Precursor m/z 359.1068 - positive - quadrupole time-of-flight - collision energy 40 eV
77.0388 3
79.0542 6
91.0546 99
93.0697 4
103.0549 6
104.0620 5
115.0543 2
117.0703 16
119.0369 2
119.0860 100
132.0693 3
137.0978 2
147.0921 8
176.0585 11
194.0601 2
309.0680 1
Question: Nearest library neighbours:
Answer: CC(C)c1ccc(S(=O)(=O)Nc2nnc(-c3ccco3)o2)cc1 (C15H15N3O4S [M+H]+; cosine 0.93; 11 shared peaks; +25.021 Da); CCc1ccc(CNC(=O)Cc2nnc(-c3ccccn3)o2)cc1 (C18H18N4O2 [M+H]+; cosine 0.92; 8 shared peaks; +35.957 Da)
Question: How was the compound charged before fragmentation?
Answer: [M+H]+
Question: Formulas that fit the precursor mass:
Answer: C9H20FN6O4PS (+1.9 ppm), C18H18N2O4S (+2.2 ppm), C18H15FN2O5 (+8.4 ppm), C11H23N2O7PS (+8.8 ppm); 118 CHNOPSFCl formulas within 10 ppm
Question: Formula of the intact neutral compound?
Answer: C18H18N2O4S
Question: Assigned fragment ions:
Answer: 119.0860 C9H11+, 117.0703 C9H9+, 91.0546 C7H7+
Question: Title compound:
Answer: N-(2-methyl-1,3-dioxo-2,3-dihydro-1H-isoindol-4-yl)-3-(propan-2-yl)benzene-1-sulfonamide
Question: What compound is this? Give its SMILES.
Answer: CC(C)c1cccc(S(=O)(=O)Nc2cccc3c2C(=O)N(C)C3=O)c1
